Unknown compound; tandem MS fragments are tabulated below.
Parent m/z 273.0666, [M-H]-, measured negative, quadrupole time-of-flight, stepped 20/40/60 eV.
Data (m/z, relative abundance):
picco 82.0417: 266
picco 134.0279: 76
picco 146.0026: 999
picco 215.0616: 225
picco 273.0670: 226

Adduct [M-H]- -> M = 273.0666 + 1.0073 = 274.0739 Da
We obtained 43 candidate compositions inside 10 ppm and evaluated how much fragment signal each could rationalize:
C7H8F2N8O2 +0.2 ppm, 100%
C9H14N4O4S +1.1 ppm, 100%
C15H15O3P -7.3 ppm, 100%
Candidates C9H14N4O4S and C15H15O3P explain the spectrum equally; C9H14N4O4S is correct (+1.1 ppm, RDBE 5).
Main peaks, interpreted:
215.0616 C7H11N4O2S-, loss of C2H2O2
146.0026 C3H4N3O2S-, loss of C6H9NO2
134.0279 C4H8NO2S-, loss of C5H5N3O2
82.0417 C3H4N3-, loss of C6H9NO4S
Which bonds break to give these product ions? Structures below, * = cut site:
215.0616 *N(CC1CC1)S(=O)(=O)c1cnn(C)n1
146.0026 *S(=O)(=O)c1cnn(C)n1
134.0279 *N(CC1CC1)S(*)(=O)=O
82.0417 *c1cnn(C)n1
Output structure Cn1ncc(S(=O)(=O)N(CC(=O)O)CC2CC2)n1, formula C9H14N4O4S.
